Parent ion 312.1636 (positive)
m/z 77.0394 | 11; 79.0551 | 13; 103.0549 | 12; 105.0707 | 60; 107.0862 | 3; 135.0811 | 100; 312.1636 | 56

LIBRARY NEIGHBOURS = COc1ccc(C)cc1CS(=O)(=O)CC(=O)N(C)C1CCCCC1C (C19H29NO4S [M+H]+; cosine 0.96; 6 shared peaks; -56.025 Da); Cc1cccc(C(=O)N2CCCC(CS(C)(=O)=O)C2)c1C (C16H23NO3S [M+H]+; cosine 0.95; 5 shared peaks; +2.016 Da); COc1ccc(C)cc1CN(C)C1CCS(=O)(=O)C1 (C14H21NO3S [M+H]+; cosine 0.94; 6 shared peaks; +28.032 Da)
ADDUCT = [M+H]+
CANDIDATE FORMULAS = C9H25N7OS2 (+0.4 ppm), C16H25NO3S (+2.6 ppm), C17H18FN5 (+5.5 ppm); 23 CHNOPSFCl formulas within 10 ppm
FORMULA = C16H25NO3S
RDBE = 5
SMILES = CC1(C)CCN(Cc2cccc(OC)c2C)CCS1(=O)=O
INSTRUMENT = Bruker timsTOF Pro 2
COLLISION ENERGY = stepped 20/40/60 eV
CCS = 170.7
